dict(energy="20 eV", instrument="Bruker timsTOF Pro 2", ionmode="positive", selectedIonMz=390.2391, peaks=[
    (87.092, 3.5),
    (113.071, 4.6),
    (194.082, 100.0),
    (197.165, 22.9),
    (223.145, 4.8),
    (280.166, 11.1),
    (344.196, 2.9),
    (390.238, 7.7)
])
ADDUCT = [M+H]+
NEUTRAL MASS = 389.2315
FORMULA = C21H31N3O4
FRAGMENTS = 280.166 C14H22N3O3+, 223.145 C12H19N2O2+, 197.165 C11H21N2O+, 194.082 C10H12NO3+, 113.071 C5H9N2O+, 87.092 C4H11N2+
SMILES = CCOC(=O)c1c(C)[nH]c(C(=O)N2CCN(C(=O)CC3CCCC3)CC2)c1C
